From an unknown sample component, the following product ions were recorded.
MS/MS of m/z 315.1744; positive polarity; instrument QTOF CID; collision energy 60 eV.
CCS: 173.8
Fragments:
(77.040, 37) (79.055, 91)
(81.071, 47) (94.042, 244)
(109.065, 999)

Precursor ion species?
[M+H]+
Suggest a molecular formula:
C15H26N2O3S
Structure, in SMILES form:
CCc1ccc(CN2CCCC(CN(C)S(C)(=O)=O)C2)o1
